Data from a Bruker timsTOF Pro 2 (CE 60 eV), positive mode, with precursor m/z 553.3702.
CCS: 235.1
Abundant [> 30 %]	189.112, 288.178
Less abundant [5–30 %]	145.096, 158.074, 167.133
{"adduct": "[2M+Na]+", "formula": "C13H23N5O", "fragments": "288.178 C13H23N5NaO+, 189.112 C8H14N4Na+", "smiles": "CC(C)CNC(=O)N1CC(N)C(c2cn(C)cn2)C1"}
